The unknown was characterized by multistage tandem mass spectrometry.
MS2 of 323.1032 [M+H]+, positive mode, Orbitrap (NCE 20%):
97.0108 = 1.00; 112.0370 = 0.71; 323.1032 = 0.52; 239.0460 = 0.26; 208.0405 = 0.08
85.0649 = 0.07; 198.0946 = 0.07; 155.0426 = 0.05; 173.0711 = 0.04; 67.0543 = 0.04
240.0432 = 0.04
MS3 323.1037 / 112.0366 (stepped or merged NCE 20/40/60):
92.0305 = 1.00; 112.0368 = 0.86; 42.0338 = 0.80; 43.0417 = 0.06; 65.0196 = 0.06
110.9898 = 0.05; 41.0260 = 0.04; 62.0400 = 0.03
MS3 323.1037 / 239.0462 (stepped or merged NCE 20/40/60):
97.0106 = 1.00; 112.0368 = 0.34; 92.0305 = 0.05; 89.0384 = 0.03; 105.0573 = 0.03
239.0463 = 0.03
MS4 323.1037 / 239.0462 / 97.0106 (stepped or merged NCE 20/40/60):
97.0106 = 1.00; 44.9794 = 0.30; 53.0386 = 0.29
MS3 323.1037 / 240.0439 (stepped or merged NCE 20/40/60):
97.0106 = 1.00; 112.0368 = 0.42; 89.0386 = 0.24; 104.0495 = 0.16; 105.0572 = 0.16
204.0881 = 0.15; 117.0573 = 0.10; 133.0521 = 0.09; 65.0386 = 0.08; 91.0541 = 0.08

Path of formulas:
C13H18F3N2O2S+, minus C10H13NO2S gives C3H5F3N+
C13H18F3N2O2S+, minus C5H8O gives C8H10F3N2OS+, minus C3H5F3N2O gives C5H5S+
FORMULA: C13H17F3N2O2S
SMILES: O=C(NC1CCOCC1)N(Cc1ccsc1)CC(F)(F)F
